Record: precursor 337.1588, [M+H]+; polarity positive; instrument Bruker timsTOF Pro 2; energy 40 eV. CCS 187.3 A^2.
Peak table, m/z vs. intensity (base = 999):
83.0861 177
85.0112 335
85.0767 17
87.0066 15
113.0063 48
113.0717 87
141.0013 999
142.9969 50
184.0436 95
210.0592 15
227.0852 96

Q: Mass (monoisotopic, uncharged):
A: 336.1508
Q: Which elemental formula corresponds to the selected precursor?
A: C17H25N2O3S+
Q: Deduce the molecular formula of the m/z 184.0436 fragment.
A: C8H10NO2S+
Q: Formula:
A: C17H24N2O3S
Q: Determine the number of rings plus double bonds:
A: 7
Q: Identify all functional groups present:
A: amide; thioether; piperazine; furan
Q: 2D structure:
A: N1(C(=O)c2ccc(SC)o2)CCN(C(=O)CC2CCCC2)CC1
